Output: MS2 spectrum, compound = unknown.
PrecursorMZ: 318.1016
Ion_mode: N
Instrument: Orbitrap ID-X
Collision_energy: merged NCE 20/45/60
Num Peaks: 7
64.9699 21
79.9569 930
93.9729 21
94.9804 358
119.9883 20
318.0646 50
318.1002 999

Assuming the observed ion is [M-H]-, M is 318.1016 + 1.0073 = 319.1089 Da.
Only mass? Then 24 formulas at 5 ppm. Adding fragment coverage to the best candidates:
C13H21NO6S -0.3 ppm, 100%
C11H23F2NO3S2 +0.4 ppm, 100%
C8H22ClN5O4S +2.4 ppm, 100%
Fragment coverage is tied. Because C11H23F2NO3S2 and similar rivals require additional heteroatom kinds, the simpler C13H21NO6S is chosen (-0.3 ppm; RDBE 4).
Working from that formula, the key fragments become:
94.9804 CH3O3S-, loss of C12H17NO3
79.9569 O3S-, loss of C13H20NO3; SO3 radical anion
Putative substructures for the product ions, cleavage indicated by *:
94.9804 *CS(=O)(=O)O
79.9569 *S(=O)(=O)O
The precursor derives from DAOS (C13H21NO6S), SMILES CCN(CC(O)CS(=O)(=O)O)c1cc(OC)cc(OC)c1.
Class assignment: Benzenoids > Benzene and substituted derivatives > Methoxybenzenes
